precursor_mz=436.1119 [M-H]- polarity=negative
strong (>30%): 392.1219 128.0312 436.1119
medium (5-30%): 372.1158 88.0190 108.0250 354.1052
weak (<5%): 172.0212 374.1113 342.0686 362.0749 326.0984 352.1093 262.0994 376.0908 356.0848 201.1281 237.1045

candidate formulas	C13H21ClF5N7S (+0.9 ppm), C26H19N3O2S (-1.4 ppm), C19H24F4NO2PS (-2.2 ppm), C12H26Cl2FN7O3S (+2.9 ppm), C22H22ClF2NO4 (-3.1 ppm); 122 CHNOPSFCl formulas within 5 ppm
formula	C22H22ClF2NO4
class	Benzenoids > Benzene and substituted derivatives > Anilides
groups	carboxylic acid; amide; phenol; benzene ring; aryl fluoride; aryl chloride
smiles	CC1(C)CCC(C)(C)c2c1cc(C(=O)Nc1cc(F)c(C(=O)O)c(F)c1)c(O)c2Cl
instrument	Orbitrap ID-X, MSn scans merged into one pseudo-MS2
collision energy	merged NCE 20/30/40/60
